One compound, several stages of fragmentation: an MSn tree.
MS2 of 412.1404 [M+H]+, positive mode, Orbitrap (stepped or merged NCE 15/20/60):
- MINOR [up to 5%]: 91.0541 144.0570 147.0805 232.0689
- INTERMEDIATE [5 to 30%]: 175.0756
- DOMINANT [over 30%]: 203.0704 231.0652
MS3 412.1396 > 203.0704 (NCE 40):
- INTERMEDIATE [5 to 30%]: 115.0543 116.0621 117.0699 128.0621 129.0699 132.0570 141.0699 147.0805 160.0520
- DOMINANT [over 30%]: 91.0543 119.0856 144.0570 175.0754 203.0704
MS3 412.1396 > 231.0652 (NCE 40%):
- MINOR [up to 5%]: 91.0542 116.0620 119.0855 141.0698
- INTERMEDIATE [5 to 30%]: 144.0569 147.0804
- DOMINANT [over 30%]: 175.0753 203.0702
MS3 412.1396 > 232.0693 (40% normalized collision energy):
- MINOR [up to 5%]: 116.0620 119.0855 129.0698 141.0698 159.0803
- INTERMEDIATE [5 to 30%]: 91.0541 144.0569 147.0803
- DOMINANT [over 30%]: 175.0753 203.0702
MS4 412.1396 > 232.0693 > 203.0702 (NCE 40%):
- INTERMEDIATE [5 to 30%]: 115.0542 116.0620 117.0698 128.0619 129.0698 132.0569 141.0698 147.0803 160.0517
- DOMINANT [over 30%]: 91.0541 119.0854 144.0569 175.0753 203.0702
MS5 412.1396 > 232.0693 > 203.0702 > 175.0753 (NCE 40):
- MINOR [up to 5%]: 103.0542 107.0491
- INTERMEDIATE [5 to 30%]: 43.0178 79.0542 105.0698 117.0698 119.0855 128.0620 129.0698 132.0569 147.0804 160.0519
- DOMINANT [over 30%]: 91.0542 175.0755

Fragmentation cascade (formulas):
C22H22NO7+ -(C10H11NO4)-> C12H11O3+
C22H22NO7+ -(C9H11NO3)-> C13H11O4+
{"formula": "C22H21NO7", "name": "EiM07-29502", "smiles": "Cc1cc(O)c2c(C)c(CC(=O)NC(Cc3ccc(O)cc3)C(=O)O)c(=O)oc2c1"}
